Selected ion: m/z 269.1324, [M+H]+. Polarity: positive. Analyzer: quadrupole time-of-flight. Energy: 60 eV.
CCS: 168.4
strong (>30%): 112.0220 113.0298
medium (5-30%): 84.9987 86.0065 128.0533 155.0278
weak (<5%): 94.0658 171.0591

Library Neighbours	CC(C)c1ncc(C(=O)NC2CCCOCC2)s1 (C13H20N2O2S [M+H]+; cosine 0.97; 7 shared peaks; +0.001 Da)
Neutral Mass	268.1245
Formula	C13H20N2O2S
Groups	amide, thiazole
Smiles	CC(C)c1ncc(C(=O)NC2(C)CCCOC2)s1
